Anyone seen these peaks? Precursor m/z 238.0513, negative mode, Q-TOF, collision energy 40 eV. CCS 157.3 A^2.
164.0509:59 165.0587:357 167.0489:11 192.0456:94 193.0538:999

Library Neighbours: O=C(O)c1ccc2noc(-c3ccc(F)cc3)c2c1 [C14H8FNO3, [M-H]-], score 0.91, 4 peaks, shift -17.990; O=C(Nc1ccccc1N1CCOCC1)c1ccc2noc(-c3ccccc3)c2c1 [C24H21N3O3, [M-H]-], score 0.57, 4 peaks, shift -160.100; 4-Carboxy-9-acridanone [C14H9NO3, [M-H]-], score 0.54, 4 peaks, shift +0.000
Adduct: [M-H]-
Neutral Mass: 239.0582
Formula: C14H9NO3
Fragments: 193.0538 C13H7NO-; 192.0456 C13H6NO-; 165.0587 C12H7N-; 164.0509 C12H6N-
Smiles: c1ccccc1-c1onc2ccc(C(=O)O)cc12
